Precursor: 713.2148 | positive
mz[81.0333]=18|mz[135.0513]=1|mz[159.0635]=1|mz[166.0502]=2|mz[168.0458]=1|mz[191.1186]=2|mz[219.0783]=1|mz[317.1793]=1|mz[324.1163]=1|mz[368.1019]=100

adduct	[2M+Na]+
neutral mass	345.1125
formula	C17H16FN3O4
fragments	368.1019 C17H16FN3NaO4+; 81.0333 C5H5O+
rdbe	11
groups	amide; benzene ring; furan; aryl fluoride
smiles	CN(Cc1ccco1)C(=O)Cn1c(Cc2ccc(F)cc2)noc1=O
name	2-{3-[(4-fluorophenyl)methyl]-5-oxo-4,5-dihydro-1,2,4-oxadiazol-4-yl}-N-[(furan-2-yl)methyl]-N-methylacetamide
instrument	Bruker timsTOF Pro 2
collision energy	60 eV
ccs	244.0
